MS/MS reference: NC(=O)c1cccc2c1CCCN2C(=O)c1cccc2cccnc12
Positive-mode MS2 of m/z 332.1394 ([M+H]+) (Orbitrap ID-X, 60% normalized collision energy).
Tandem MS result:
**Dominant (over 30%)** 128.049, 146.060, 156.044, 174.055
